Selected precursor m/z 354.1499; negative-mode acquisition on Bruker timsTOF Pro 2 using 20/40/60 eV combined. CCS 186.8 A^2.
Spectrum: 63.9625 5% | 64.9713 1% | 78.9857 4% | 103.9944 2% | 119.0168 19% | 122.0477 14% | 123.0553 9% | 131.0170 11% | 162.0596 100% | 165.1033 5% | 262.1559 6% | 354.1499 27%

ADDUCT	[M-H]-
NEUTRAL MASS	355.1566
PRECURSOR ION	C16H24N3O4S-
FRAGMENTS	162.0596 C6H12NO2S-; 131.0170 C5H7O2S-; 119.0168 C4H7O2S-
FORMULA	C16H25N3O4S
RDBE	6
GROUPS	amide; tertiary amine; pyridine
SMILES	Cc1cnc(OC(C)C)c(NC(=O)CC2CS(=O)(=O)CCN2C)c1
